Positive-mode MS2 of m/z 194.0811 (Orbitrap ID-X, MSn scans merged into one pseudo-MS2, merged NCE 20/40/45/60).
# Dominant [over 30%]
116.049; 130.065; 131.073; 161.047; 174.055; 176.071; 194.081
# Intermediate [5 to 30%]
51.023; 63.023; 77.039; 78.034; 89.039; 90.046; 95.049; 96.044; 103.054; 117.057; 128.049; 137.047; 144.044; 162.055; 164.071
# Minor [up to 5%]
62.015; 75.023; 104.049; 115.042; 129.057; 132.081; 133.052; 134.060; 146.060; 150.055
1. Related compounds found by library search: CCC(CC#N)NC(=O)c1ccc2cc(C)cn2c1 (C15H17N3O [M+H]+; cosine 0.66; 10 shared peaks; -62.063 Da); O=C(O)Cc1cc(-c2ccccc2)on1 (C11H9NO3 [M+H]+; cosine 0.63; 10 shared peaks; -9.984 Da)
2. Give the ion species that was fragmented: [M+H]+
3. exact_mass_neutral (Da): 193.0739
4. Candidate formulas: C10H11NO3 (-0.4 ppm), C8H13F2NS (+0.8 ppm), C5H12ClN5O (+4.1 ppm)
5. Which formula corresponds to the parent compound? C10H11NO3
6. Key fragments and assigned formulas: 161.047 C9H7NO2+, 131.073 C9H9N+, 130.065 C9H8N+
7. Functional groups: carboxylic acid; pyridine
8. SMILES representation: O=C(O)c1ccnc(C2CCCO2)c1
9. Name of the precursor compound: 2-(Oxolan-2-yl)pyridine-4-carboxylic acid
